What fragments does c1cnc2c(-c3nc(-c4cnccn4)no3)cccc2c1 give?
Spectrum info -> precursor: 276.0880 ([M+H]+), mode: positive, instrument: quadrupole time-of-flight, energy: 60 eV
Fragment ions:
strong (>30%): 128.050 [C9H6N+] 101.039
medium (5-30%): 102.036 77.040 [C6H5+] 75.024
weak (<5%): 156.045 127.042 [C9H5N+] 74.016
Collision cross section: 158.8
